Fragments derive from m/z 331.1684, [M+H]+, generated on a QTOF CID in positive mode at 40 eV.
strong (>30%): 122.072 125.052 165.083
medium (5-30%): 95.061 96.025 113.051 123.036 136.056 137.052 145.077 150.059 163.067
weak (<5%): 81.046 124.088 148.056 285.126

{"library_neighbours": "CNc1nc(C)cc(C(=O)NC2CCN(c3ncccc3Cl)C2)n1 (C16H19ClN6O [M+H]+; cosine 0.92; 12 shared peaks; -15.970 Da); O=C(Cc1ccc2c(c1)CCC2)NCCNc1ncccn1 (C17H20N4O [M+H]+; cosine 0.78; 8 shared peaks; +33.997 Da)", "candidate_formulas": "C8H21ClF2N10 (+1.2 ppm), C16H19FN6O (+2.1 ppm), C15H23F5O2 (-2.1 ppm), C23H22O2 (-2.6 ppm); 47 CHNOPSFCl formulas within 10 ppm", "formula": "C16H19FN6O", "smiles": "CNc1nc(C)cc(C(=O)NC2CCN(c3ncccc3F)C2)n1", "name": "N-[1-(3-fluoropyridin-2-yl)pyrrolidin-3-yl]-6-methyl-2-(methylamino)pyrimidine-4-carboxamide"}
